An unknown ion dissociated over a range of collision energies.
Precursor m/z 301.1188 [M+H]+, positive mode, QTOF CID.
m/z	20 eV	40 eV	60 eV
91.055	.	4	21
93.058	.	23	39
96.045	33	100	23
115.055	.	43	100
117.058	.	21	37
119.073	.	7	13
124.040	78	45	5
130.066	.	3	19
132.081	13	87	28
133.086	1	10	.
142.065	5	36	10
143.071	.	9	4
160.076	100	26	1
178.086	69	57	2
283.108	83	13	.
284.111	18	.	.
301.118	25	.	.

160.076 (C10H10NO+) rules the low-energy spectrum, and 115.055 (C9H7+) rules the high-energy one.
1. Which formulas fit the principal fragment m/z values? 283.108 C16H15N2O3+; 178.086 C10H12NO2+; 160.076 C10H10NO+; 142.065 C10H8N+; 132.081 C9H10N+; 130.066 C9H8N+; 124.040 C6H6NO2+; 119.073 C8H9N+
2. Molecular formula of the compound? C16H16N2O4
3. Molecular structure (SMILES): Cc1cc(CC(=O)Nc2ccc(C3CC3C(=O)O)cc2)no1
